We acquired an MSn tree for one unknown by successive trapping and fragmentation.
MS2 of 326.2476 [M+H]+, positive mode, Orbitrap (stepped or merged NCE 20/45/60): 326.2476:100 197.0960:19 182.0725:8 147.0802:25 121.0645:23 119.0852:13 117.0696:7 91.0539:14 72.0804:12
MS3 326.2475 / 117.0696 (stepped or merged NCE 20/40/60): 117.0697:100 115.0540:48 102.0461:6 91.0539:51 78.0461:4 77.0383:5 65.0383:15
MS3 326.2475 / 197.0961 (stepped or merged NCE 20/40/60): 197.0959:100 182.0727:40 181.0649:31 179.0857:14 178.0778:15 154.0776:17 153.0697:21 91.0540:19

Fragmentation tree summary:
C22H32NO+, minus C13H23NO gives C9H9+
C22H32NO+, minus C8H19N gives C14H13O+
What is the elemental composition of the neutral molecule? C22H31NO. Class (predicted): Benzenoids > Benzene and substituted derivatives > Diphenylmethanes. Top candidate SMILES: Cc1ccc(O)c(C(CCN(C(C)C)C(C)C)c2ccccc2)c1. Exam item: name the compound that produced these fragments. tolterodine.
